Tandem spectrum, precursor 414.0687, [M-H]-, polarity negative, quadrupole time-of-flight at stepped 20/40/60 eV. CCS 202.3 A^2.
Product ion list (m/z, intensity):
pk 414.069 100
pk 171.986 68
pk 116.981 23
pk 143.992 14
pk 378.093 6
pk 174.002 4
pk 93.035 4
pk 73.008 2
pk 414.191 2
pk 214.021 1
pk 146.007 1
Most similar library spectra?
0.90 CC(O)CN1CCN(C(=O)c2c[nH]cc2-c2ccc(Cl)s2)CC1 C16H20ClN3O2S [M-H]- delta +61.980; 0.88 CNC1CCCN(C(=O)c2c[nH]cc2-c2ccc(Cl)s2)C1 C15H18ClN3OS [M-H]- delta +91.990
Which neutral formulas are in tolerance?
C20H18ClN3O3S (+0.6 ppm), C19H18N3O4PS (+1.0 ppm), C10H19ClFN9O2S2 (-3.8 ppm), C18H9N9O4 (-4.3 ppm), C10H13F4N9O3S (-9.3 ppm); 235 CHNOPSFCl formulas within 10 ppm
Deduce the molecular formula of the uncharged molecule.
C20H18ClN3O3S
Note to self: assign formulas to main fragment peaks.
378.093 C20H16N3O3S-; 174.002 C9H4NOS-; 171.986 C9H2NOS-; 143.992 C8H2NS-; 93.035 C6H5O-
Identify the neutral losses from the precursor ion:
ClH (hydrogen chloride) to 378.093
In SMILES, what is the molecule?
O=C(Oc1ccccc1)N1CCN(C(=O)c2c[nH]cc2-c2ccc(Cl)s2)CC1
